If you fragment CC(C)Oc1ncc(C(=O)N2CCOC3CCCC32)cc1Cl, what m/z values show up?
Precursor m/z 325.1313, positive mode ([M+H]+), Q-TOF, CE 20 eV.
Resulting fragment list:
BEGIN PEAKS
128.1071 | 16 (C7H14NO+)
155.9855 | 21 (C6H3ClNO2+)
198.0329 | 16
200.0105 | 5
217.0387 | 2
283.0849 | 94 (C13H16ClN2O3+)
325.1317 | 100 (C16H22ClN2O3+)
END PEAKS
